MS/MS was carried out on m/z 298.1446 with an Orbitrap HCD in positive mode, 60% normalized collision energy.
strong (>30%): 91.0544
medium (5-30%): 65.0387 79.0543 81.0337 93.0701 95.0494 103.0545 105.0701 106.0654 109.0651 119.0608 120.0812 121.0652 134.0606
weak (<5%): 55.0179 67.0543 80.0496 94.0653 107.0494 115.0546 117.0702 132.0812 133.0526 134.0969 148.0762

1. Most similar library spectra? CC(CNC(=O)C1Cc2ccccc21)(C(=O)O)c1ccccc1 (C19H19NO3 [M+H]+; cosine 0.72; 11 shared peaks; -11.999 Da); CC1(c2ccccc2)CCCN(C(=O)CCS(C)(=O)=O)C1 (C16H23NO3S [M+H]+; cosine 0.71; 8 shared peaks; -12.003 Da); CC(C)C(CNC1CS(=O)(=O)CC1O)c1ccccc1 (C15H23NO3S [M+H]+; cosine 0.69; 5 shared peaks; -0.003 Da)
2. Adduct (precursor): [M+H-H2O]+
3. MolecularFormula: C18H21NO4
4. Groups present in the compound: amide, alcohol, benzene ring, furan
5. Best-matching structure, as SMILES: Cc1ccccc1OCC(=O)NCC(O)(c1ccco1)C1CC1
